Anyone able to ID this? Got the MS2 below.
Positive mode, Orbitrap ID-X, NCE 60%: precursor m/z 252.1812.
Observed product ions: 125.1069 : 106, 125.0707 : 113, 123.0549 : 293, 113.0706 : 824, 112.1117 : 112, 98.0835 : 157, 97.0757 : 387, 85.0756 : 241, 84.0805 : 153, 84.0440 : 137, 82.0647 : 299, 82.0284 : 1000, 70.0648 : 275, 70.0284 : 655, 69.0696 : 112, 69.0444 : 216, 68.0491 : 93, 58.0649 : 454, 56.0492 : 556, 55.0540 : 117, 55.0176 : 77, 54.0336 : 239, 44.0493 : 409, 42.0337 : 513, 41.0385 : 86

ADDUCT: [M+H]+
FORMULA: C12H21N5O
SMILES: CN1CCN(C(=O)c2cnnn2C)C(C(C)C)C1
